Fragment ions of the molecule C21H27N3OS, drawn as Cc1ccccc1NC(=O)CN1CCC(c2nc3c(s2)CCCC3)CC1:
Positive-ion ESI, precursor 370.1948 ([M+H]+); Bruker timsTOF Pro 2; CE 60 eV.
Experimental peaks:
m/z | abundance | Ion
:-: | :-: | :-:
192.085 | 100 | C11H14NS+
96.082 | 85 | C6H10N+
164.054 | 20 | C9H10NS+
140.053 | 10 | C7H10NS+
177.061 | 9 | C10H11NS+
94.066 | 6 | C6H8N+
194.083 | 6 | 
178.068 | 5 | C10H12NS+
206.100 | 4 | C12H16NS+
81.058 | 4 | C5H7N+
79.054 | 4 | C6H7+
80.050 | 3 | C5H6N+
70.066 | 3 | C4H8N+
152.053 | 2 | C8H10NS+
68.050 | 2 | C4H6N+
